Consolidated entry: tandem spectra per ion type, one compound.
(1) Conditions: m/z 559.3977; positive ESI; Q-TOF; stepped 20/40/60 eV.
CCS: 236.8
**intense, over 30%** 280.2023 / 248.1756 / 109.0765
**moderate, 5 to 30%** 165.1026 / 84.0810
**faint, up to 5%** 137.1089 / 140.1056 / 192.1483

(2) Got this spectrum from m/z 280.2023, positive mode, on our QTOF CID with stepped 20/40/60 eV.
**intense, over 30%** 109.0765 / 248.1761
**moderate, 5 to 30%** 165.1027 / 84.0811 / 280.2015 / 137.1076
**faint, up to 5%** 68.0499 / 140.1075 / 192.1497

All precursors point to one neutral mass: 279.1952 from 559.3977 as [2M+H]+, 279.1950 from 280.2023 as [M+H]+.
Q: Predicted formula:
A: C15H25N3O2
Q: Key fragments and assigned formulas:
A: from the [M+H]+ precursor, 248.1761 C14H22N3O+; 165.1027 C9H13N2O+; 137.1076 C8H13N2+; 109.0765 C6H9N2+; 84.0811 C5H10N+
Q: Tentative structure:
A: N(CC1(OC)CCC1)C(=O)C(C)Cc1c(C)n[nH]c1C
